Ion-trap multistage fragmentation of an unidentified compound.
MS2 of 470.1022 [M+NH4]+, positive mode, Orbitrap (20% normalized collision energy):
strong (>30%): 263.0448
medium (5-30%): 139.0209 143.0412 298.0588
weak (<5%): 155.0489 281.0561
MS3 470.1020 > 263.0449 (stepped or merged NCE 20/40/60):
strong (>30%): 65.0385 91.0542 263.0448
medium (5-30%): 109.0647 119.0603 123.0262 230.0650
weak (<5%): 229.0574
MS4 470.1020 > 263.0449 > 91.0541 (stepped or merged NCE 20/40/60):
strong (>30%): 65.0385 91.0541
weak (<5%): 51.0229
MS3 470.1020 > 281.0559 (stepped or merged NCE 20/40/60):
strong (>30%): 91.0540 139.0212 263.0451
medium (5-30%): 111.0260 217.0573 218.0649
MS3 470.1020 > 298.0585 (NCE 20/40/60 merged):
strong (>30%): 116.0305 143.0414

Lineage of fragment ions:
C20H22F2N3O4S2+ -(C7H13NO4S)-> C13H9F2N2S+ -(C6H2F2N2S)-> C7H7+
Q: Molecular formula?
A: C20H18F2N2O4S2
Q: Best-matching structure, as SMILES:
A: Cc1ccc(S(=O)(=O)Nc2cc(F)c(F)cc2NS(=O)(=O)c2ccc(C)cc2)cc1
Q: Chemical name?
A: N,N'-(4,5-Difluoro-1,2-phenylene)bis(4-methylbenzenesulfonamide)
